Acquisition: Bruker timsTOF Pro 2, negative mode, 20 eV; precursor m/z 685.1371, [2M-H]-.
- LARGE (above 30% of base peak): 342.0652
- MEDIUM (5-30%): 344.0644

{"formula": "C14H17NO7S", "precursor_ion": "C28H33N2O14S2-", "fragments": "342.0652 C14H16NO7S-", "rdbe": "7"}
